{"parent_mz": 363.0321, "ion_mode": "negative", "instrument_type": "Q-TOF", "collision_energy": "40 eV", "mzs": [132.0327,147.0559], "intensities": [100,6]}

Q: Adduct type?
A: [M-H]-
Q: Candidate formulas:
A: C15H13ClN4O3S (-0.9 ppm), C20H12O5S (-3.2 ppm), C17H14Cl2F4 (-4.1 ppm); 165 CHNOPSFCl formulas within 10 ppm
Q: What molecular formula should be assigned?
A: C15H13ClN4O3S
Q: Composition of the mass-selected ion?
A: C15H12ClN4O3S-
Q: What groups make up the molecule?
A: sulfone; methoxy; benzene ring; aryl chloride
Q: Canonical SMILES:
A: COc1ccc(-n2nnnc2S(=O)(=O)Cc2ccccc2Cl)cc1
